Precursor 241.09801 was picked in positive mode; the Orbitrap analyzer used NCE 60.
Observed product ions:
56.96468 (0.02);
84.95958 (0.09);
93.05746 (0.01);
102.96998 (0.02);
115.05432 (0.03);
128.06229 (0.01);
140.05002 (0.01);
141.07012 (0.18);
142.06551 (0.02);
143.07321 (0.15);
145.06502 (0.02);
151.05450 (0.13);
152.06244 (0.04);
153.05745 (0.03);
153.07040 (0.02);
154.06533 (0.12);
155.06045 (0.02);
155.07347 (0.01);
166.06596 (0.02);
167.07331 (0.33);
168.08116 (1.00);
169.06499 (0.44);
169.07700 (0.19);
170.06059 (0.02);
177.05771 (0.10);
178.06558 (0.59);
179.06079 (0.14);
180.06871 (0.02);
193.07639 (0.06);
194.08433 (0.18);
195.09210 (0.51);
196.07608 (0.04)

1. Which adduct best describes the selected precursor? [M+H]+
2. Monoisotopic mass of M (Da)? 240.0899
3. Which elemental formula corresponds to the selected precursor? C14H13N2O2+
4. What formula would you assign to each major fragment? 195.09210 C13H11N2+; 194.08433 C13H10N2+; 178.06558 C13H8N+
5. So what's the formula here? C14H12N2O2
6. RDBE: 10
7. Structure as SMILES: Nc1ccc(C=Cc2cccc(C(=O)O)n2)cc1
